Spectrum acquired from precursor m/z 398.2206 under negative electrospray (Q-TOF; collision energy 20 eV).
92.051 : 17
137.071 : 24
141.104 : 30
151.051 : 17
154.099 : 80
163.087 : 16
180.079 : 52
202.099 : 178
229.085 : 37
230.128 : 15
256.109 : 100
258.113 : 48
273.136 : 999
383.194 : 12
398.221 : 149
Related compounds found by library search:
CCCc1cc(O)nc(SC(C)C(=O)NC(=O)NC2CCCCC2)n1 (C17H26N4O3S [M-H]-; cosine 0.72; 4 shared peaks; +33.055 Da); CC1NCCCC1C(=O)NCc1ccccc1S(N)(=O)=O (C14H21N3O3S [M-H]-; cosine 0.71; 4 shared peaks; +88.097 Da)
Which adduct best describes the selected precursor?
[M-H]-
Which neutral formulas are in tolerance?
C18H30FN5O4 (-0.8 ppm), C21H29N5O3 (+2.1 ppm), C17H35ClFN3O4 (-5.4 ppm); 54 CHNOPSFCl formulas within 10 ppm
Molecular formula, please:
C21H29N5O3
Fragment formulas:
273.136 C14H17N4O2-; 256.109 C14H14N3O2-; 202.099 C11H12N3O-; 180.079 C8H10N3O2-; 154.099 C7H12N3O-
Translate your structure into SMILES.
Cc1c(NC(=O)CCNC(=O)NC2CCCCC2)c(=O)n(-c2ccccc2)n1C
